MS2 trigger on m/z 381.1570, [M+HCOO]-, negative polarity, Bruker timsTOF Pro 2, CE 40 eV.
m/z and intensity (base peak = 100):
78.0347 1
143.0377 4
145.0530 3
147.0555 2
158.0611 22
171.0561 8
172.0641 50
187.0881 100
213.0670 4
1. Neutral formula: C19H20N4O2
2. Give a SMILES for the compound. c1(C(C)NC(=O)NCc2cc(OC)nc3ccccc23)ccncc1
